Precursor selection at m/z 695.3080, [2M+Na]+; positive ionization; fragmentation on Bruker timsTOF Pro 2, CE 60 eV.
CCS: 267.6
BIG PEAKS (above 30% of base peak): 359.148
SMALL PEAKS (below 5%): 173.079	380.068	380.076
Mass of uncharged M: 336.1586. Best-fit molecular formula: C19H20N4O2. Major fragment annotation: 359.148 C19H20N4NaO2+.
